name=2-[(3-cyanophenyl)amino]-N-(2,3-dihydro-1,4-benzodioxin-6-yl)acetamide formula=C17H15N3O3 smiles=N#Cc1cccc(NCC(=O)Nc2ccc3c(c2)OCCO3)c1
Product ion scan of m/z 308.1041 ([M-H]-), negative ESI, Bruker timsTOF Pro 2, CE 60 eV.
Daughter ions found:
- dominant: 94.030 [C5H4NO-], 122.025 [C6H4NO2-]
- intermediate: 95.014, 102.035 [C7H4N-], 117.046 [C7H5N2-], 121.017 [C6H3NO2-], 149.012 [C7H3NO3-]
- minor: 93.035 [C6H5O-], 120.045 [C7H6NO-]
